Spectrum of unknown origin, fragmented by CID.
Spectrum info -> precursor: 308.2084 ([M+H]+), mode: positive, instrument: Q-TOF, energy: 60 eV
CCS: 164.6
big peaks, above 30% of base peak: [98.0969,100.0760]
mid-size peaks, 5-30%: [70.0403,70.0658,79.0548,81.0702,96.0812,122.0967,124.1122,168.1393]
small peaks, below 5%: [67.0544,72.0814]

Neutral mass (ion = [M+H]+): 308.2084 - 1.0073 = 307.2011 Da.
Formula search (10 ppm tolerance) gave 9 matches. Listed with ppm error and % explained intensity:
C15H25N5O2 +1.0 ppm, 100%
C12H26FN5O3 -2.7 ppm, 97%
C13H24F3N5 +8.9 ppm, 94%
C15H30FNO2S +9.7 ppm, 97%
Best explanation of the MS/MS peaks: C15H25N5O2 (+1.0 ppm, RDBE 6).
The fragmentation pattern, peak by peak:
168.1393 C10H18NO+, loss of C5H8N4O
100.0760 C5H10NO+, loss of C10H16N4O; methylene-morpholinium
98.0969 C6H12N+, loss of C9H14N4O2
79.0548 C6H7+, loss of C9H19N5O2
70.0658 C4H8N+, loss of C11H18N4O2
Parts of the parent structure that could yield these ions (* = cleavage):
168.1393 *CCC(CC*)CN1CCOCC1
100.0760 *CN1CCOCC1
98.0969 *CC1CCN(*)CC1
ID: O=C(CCn1cncn1)N1CCC(CN2CCOCC2)CC1  FORMULA: C15H25N5O2
